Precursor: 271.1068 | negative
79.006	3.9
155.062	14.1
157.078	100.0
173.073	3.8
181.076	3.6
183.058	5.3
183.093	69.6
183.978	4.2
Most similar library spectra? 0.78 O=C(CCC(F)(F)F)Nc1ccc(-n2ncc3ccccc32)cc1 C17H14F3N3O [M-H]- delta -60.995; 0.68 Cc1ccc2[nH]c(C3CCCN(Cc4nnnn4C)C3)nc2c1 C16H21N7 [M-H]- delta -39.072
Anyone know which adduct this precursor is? [M-H]-
Which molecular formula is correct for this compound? C13H15F3N2O
Identify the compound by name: 4,4,4-trifluoro-N-(1,2,3,4-tetrahydroquinolin-6-yl)butanamide
Compound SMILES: O=C(CCC(F)(F)F)Nc1ccc2c(c1)CCCN2
Instrument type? Bruker timsTOF Pro 2
Energy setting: 40 eV
Collision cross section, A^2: 163.8
